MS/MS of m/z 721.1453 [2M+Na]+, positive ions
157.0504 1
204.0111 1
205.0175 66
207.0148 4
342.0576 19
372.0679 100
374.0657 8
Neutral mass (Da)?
349.0784
Elemental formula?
C17H16FNO4S
What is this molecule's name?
2-[(6-fluoro-2,4-dihydro-1,3-benzodioxin-8-yl)methanesulfinyl]-N-phenylacetamide
Please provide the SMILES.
O=C(CS(=O)Cc1cc(F)cc2c1OCOC2)Nc1ccccc1
Instrument:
Bruker timsTOF Pro 2
CE:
40 eV
CCS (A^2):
250.6
